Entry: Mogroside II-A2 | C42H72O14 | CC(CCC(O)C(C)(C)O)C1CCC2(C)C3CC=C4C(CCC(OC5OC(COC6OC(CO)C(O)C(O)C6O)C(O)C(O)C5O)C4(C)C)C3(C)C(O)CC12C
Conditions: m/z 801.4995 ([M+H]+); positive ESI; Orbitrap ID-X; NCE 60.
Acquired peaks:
81.070 56 C6H9+; 85.028 100 C4H5O2+; 95.085 92 C7H11+; 107.085 69 C8H11+; 109.101 69 C8H13+; 119.085 95 C9H11+; 121.101 69 C9H13+; 133.101 55 C10H13+
